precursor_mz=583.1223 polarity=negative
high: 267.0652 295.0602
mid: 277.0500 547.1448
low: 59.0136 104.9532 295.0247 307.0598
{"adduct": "[M+Cl]-", "neutral_mass": "548.1530", "formula": "C26H28O13", "precursor_ion": "C26H28ClO13-", "smiles": "OC1C(c2c(O)ccc3c(=O)c(-c4ccc(O)cc4)coc23)OC(COC2OCC(O)C(O)C2O)C(O)C1O", "name": "Puerarin 6''-O-xyloside", "main_genus": "Pueraria", "instrument": "Orbitrap ID-X", "collision_energy": "NCE 15/20/60 merged"}
